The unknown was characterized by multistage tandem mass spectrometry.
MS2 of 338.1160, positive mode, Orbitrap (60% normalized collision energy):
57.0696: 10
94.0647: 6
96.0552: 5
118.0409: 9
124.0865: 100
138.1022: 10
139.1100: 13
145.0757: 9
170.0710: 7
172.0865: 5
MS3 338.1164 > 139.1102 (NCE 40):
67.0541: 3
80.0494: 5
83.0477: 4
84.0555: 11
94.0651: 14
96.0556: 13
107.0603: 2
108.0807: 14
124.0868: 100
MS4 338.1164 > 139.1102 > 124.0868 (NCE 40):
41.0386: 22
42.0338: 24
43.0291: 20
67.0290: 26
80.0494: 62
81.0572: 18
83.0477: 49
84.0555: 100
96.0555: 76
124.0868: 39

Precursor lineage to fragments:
C15H20N3O4S+ -(C8H7O4S)-> C7H13N3+ -(CH3)-> C6H10N3+
1. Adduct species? [M+H]+
2. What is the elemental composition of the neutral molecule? C15H19N3O4S
3. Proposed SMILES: Cc1ccc(S(=O)(=O)Nc2cc(C(C)(C)C)[nH]n2)cc1C(=O)O
